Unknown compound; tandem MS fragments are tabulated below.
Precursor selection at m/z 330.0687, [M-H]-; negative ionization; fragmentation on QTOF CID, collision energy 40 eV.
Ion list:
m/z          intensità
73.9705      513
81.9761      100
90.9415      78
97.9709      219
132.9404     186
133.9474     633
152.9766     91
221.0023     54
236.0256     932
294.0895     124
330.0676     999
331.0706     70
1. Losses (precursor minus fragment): ClH (hydrogen chloride) to 294.0895
2. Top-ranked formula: C13H18ClN3O3S
3. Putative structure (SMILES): CC(C)CC1C(=O)NCCCN1C(=O)c1snc(O)c1Cl
